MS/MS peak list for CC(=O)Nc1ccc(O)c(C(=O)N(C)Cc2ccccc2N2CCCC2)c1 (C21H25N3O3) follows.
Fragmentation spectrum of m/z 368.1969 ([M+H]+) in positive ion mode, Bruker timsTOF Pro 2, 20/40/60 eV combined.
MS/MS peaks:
**> 30 %** 160.1127 [C11H14N+]
**5–30 %** 91.0546 [C7H7+] / 118.0655 [C8H8N+] / 178.0505 [C9H8NO3+]
**≤ 5 %** 117.0577 [C8H7N+] / 158.0969 [C11H12N+] / 368.1980 [C21H26N3O3+]
Collision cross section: 188.4
